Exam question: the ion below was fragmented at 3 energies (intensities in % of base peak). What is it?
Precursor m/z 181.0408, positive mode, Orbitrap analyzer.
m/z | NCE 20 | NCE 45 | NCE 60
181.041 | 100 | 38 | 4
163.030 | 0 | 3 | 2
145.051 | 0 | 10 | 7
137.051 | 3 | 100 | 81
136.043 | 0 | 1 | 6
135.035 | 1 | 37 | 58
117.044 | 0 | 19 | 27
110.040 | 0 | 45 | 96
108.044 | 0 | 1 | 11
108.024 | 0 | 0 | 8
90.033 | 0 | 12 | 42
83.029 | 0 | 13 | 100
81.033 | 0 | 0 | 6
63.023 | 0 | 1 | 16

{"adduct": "[M+H]+", "fragments": "137.051 C7H6FN2+; 135.035 C7H4FN2+; 117.044 C7H5N2+", "formula": "C8H5FN2O2", "name": "5-fluoro-1H-1,3-benzodiazole-6-carboxylic acid", "smiles": "O=C(O)c1cc2nc[nH]c2cc1F"}
